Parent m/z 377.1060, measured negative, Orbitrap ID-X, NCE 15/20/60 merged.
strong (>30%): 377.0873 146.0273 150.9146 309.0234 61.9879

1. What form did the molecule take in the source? [M+Cl]-
2. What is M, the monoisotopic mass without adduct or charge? 342.1362
3. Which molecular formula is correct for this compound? C14H22N4O4S
4. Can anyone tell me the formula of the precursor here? C14H22ClN4O4S-
5. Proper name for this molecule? N-[1-(1,3-dimethyl-2,4-dioxo-1,2,3,4-tetrahydropyrimidin-5-yl)piperidin-4-yl]cyclopropanesulfonamide
6. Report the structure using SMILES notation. Cn1cc(N2CCC(NS(=O)(=O)C3CC3)CC2)c(=O)n(C)c1=O
